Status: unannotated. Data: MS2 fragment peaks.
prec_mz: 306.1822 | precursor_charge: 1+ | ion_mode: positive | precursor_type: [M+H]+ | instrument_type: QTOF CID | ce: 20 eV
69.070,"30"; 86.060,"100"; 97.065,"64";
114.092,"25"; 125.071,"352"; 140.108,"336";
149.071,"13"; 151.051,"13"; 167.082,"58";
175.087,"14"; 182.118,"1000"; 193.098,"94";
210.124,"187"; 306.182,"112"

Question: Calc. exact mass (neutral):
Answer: 305.1739
Question: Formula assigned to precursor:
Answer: C16H24N3O3+
Question: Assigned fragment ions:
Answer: 182.118 C10H16NO2+, 140.108 C8H14NO+, 125.071 C6H9N2O+
Question: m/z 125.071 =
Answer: C6H9N2O+
Question: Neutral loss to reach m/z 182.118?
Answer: C6H8N2O
Question: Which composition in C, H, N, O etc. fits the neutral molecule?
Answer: C16H23N3O3
Question: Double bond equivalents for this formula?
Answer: 7
Question: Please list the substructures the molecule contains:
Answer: amide; methoxy; pyridine
Question: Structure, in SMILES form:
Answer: COc1ccc(NC(=O)CC(C)NC(=O)C2CCCC2)cn1
Question: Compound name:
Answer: 3-(cyclopentylformamido)-N-(6-methoxypyridin-3-yl)butanamide
